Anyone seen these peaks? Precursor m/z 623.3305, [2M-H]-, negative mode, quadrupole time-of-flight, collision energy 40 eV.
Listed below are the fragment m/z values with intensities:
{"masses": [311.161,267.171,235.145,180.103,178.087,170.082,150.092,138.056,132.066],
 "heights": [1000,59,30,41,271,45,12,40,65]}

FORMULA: C15H24N2O5
FRAGMENTS: 311.161 C15H23N2O5-, 267.171 C14H23N2O3-, 178.087 C10H12NO2-, 170.082 C8H12NO3-, 132.066 C5H10NO3-
SMILES: COCCN(CC(=O)O)C(=O)C1CC(=O)N(C2CCCC2)C1
